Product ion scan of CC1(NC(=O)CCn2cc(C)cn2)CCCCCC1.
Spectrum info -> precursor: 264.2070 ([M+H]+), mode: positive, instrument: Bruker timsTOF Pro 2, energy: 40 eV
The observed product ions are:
69.070  31 [C5H9+]
72.045  88 [C3H6NO+]
83.061  1000 [C4H7N2+]
95.061  24 [C5H7N2+]
111.118  30 [C8H15+]
137.071  323 [C7H9N2O+]
